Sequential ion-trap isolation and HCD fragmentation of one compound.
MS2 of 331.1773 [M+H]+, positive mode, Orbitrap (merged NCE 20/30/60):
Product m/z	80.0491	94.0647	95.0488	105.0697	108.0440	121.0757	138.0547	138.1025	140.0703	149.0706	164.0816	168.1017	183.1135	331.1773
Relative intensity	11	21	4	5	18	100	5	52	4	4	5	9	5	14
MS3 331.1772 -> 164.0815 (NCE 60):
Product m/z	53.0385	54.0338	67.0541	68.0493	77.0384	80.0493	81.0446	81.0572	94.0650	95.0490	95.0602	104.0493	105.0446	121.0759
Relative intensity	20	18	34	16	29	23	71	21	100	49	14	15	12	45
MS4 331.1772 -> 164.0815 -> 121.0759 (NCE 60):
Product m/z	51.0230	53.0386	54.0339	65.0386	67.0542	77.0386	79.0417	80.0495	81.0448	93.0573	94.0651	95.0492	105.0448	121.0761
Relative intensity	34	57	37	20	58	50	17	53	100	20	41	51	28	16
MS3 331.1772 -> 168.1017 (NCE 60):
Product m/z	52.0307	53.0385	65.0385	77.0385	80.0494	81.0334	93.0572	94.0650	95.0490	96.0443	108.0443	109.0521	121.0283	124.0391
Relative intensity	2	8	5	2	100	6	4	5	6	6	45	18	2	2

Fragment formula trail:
C17H23N4O3+ -(C9H13NO2)-> C8H10N3O+ -(CHNO)-> C7H9N2+
C17H23N4O3+ -(C8H9N3O)-> C9H14NO2+
1. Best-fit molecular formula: C17H22N4O3
2. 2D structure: CCOc1ccc(NC(=O)NC2CCc3[nH]ncc3C2)cc1OC
